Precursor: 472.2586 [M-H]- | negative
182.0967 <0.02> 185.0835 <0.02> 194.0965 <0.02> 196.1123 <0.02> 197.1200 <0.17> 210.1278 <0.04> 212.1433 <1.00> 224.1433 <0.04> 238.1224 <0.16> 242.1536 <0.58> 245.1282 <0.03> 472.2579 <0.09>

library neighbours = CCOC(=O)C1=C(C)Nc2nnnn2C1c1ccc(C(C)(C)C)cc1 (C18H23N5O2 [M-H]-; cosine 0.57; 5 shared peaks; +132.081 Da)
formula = C29H35N3O3
fragments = 242.1536 C16H20NO-; 238.1224 C16H16NO-; 224.1433 C16H18N-; 212.1433 C15H18N-; 210.1278 C15H16N-
groups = amide; lactam; benzene ring; indole
smiles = CCc1cccc2c3c([nH]c12)C(CC)(CC(=O)NCC1CC(=O)N(Cc2ccccc2)C1)OCC3
instrument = Orbitrap ID-X, MSn scans merged into one pseudo-MS2
collision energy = NCE 20/40/45/60 merged
